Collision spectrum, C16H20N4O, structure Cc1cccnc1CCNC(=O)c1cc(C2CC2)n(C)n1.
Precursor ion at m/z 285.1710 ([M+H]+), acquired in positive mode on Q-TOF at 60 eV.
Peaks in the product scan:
120.0813[100], 92.0501[64], 80.0504[40], 149.0716[40], 81.0457[19], 94.0657[13], 77.0395[7], 118.0659[6], 65.0397[4], 105.0451[4], 91.0547[3], 95.0611[3]
CCS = 174.2
